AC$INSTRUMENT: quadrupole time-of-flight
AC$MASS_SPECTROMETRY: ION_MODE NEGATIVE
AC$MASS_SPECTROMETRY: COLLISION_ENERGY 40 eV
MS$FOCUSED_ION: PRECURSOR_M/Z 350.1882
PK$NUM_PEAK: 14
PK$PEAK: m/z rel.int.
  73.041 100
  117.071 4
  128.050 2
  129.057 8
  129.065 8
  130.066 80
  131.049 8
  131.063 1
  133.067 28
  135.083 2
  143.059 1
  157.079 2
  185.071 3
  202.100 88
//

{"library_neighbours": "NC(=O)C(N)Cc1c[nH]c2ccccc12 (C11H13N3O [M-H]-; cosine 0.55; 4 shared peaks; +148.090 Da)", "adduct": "[M-H]-", "candidate_formulas": "C21H25N3O2 (+2.3 ppm), C14H30FN5S2 (+8.0 ppm), C17H21N9 (+9.9 ppm); 32 CHNOPSFCl formulas within 10 ppm", "formula": "C21H25N3O2", "groups": "amide; alcohol; primary amine; benzene ring; indole", "smiles": "NC(Cc1c[nH]c2ccccc12)C(=O)NCC(CCO)c1ccccc1", "name": "(2R)-2-amino-N-(4-hydroxy-2-phenylbutyl)-3-(1H-indol-3-yl)propanamide"}
